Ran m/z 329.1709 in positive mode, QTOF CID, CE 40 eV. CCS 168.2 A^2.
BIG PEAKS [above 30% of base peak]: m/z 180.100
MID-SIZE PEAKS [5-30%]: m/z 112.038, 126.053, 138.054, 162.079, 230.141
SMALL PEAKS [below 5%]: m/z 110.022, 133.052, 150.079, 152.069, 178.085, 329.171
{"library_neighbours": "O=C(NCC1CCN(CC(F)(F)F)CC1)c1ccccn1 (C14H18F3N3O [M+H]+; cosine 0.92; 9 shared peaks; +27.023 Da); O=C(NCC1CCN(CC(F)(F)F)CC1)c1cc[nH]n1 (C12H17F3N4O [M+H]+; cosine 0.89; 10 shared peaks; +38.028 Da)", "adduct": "[M+H]+", "neutral_mass": "328.1623", "formula": "C14H19F3N6", "smiles": "Cn1ncc2c(NCC3CCN(CC(F)(F)F)CC3)ncnc21"}
